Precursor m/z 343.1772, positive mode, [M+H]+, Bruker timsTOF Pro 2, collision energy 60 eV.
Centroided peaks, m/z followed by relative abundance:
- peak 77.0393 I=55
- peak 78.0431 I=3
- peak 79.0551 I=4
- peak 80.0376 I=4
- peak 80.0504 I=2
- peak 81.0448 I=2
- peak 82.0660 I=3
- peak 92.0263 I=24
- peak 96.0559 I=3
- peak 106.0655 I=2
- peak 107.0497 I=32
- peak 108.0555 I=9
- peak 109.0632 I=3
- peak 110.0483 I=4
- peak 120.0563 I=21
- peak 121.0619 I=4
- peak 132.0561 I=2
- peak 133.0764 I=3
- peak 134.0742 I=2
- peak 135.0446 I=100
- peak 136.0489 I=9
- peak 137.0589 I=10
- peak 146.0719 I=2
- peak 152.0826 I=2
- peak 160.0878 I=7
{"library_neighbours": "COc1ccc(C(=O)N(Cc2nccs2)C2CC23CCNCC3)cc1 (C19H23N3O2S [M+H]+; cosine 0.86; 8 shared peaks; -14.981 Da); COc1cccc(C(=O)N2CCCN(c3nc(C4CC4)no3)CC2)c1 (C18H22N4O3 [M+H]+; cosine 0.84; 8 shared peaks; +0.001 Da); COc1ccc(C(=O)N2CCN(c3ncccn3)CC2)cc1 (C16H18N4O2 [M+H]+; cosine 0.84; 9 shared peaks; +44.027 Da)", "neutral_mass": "342.1692", "candidate_formulas": "C18H22N4O3 (+2.1 ppm), C16H27N2O4P (-2.7 ppm), C13H23ClN8O (+4.6 ppm), C15H26N4O3S (-7.7 ppm), C15H32ClO4P (-8.0 ppm); 47 CHNOPSFCl formulas within 10 ppm", "formula": "C18H22N4O3", "fragments": "137.0589 C8H9O2+, 135.0446 C8H7O2+, 120.0563 C6H6N3+, 107.0497 C7H7O+, 77.0393 C6H5+", "diagnostic_ions": "135.0446 = methylenedioxybenzyl or methoxybenzoyl; 77.0393 = phenyl", "groups": "amide; methoxy; benzene ring; pyrrolidine; pyrimidine", "smiles": "COc1ccc(C(=O)NCC2CC(OC)CN2c2ccncn2)cc1", "name": "4-methoxy-N-{[(2S,4S)-4-methoxy-1-(pyrimidin-4-yl)pyrrolidin-2-yl]methyl}benzamide"}
